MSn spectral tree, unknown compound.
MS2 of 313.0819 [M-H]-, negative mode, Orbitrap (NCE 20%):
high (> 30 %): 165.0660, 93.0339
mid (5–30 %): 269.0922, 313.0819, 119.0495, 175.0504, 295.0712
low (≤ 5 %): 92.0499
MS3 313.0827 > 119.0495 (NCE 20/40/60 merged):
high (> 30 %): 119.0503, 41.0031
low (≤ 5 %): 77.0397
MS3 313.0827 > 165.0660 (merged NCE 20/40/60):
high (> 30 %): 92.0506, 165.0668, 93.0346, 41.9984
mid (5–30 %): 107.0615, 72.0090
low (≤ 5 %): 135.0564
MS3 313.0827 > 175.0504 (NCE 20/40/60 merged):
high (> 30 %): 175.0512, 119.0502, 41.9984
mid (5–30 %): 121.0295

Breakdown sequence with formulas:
C16H13N2O5- -(C8H6N2O4)-> C8H7O-
C16H13N2O5- -(C8H4O3)-> C8H9N2O2-
C16H13N2O5- -(C7H6O3)-> C9H7N2O2-
{"formula": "C16H14N2O5", "smiles": "O=C(COc1ccccc1)NNC(=O)c1ccccc1C(=O)O"}
